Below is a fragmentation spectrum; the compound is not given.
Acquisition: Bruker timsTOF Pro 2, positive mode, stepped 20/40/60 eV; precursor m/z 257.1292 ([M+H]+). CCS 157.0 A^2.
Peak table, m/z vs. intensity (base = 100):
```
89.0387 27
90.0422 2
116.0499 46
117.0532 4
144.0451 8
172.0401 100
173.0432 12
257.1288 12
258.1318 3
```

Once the [M+H]+ adduct is accounted for, M = 257.1292 - 1.0073 = 256.1219 Da.
18 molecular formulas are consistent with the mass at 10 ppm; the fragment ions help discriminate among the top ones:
C8H16N8S +0.2 ppm, 36%
C7H18ClFN6O +1.8 ppm, 53%
C6H18FN6O2P +2.5 ppm, 90%
C15H16N2O2 +2.9 ppm, 90%
C8H13FN8O +8.9 ppm, 40%
Coverage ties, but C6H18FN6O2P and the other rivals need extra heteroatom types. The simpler C15H16N2O2 is right (+2.9 ppm; RDBE 9).
How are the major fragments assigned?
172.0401 C10H6NO2+, loss of piperidine (C5H11N)
144.0451 C9H6NO+, loss of C6H11NO
116.0499 C8H6N+, loss of C7H11NO2
Formula C15H16N2O2 - structure O=C(c1cccc2ccc(O)nc12)N1CCCCC1.
